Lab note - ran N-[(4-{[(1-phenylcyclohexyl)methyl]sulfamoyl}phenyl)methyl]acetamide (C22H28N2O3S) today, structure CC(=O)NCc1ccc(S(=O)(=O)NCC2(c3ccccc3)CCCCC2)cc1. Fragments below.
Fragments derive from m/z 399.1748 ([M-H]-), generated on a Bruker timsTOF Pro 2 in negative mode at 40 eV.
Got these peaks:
MAJOR: 212.039
MODERATE: 148.077, 168.012, 211.031, 239.050, 399.175
MINOR: 241.066
